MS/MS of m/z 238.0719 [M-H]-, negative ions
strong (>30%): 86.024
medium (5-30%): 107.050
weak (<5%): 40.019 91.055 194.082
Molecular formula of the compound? C11H13NO5
Any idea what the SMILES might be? NC(C(=O)O)C(OCc1ccccc1)C(=O)O
Molecule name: Dl-tboa
Which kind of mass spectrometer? Orbitrap ID-X
Collision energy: NCE 30
